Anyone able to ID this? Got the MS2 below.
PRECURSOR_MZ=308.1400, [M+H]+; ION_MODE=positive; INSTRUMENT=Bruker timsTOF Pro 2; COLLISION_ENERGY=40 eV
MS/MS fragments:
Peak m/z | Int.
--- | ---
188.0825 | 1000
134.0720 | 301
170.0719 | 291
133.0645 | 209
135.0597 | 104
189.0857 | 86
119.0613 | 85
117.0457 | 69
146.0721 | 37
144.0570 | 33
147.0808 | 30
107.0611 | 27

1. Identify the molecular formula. C18H17N3O2
2. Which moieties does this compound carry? benzene ring; pyridine
3. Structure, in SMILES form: Cc1ccc2c(c1)CCC(c1nc(-c3cccnc3C)no1)O2
